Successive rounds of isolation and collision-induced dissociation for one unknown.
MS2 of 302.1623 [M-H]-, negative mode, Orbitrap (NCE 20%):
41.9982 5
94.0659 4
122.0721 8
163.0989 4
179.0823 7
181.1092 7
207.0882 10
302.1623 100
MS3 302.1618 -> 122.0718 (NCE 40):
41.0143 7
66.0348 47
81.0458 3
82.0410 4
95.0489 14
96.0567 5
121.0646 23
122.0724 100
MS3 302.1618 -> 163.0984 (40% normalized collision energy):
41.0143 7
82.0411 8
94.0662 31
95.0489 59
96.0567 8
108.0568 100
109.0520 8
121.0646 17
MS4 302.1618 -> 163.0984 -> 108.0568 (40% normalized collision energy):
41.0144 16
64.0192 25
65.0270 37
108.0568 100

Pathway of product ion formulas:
C15H20N5O2- -(C9H12N2O2)-> C6H8N3-
C15H20N5O2- -(C7H9NO2)-> C8H11N4- -(C3H5N)-> C5H6N3-
1. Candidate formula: C15H21N5O2
2. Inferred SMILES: Cc1cc(C)c(C(=O)NCC2CCC(c3n[nH]c(C)n3)O2)[nH]1
